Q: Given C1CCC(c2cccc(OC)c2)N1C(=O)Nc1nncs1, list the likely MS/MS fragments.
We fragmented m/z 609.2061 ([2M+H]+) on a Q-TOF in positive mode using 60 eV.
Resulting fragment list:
82.0299 8
102.0124 71
127.9914 14
129.0716 4
135.0441 86
159.0809 3
161.0968 100
176.1077 22
178.1238 20
281.0500 3
CCS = 228.4
